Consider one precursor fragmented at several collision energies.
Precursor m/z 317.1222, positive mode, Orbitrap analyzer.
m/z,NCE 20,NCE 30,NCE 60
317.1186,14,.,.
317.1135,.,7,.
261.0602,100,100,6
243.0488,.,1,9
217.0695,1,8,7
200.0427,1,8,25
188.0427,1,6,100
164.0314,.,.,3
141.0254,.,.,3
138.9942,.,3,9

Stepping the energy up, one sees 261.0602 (C9H8F3N4O2+) lose its lead to 188.0427 (C7H5F3N3+).
What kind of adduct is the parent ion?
[M+H]+
Dominant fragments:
261.0602 C9H8F3N4O2+, 200.0427 C8H5F3N3+, 188.0427 C7H5F3N3+
Composition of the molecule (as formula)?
C13H15F3N4O2
Structure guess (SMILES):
CC(C)(C)OC(=O)NCc1nnc2cc(C(F)(F)F)ccn12
